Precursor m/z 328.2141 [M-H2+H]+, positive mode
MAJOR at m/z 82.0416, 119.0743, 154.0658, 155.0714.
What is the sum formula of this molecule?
C18H27N5O
Precursor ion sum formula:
C18H26N5O+
2D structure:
c1(CC(=O)NCC(c2ccc(C)cc2)N(C)C)nncn1C(C)C
Instrument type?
Bruker timsTOF Pro 2
Collision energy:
60 eV
Collision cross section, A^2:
179.1
